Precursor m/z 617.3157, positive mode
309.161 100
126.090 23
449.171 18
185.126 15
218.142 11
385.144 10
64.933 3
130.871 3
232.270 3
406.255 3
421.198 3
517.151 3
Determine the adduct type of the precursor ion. [2M+H]+. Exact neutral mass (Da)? 308.1536. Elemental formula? C16H21FN2O3. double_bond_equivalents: 7. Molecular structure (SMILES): CC(=O)N1CCC(NC(=O)CCOc2ccc(F)cc2)CC1. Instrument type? Bruker timsTOF Pro 2. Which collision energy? 40 eV. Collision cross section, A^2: 239.9.
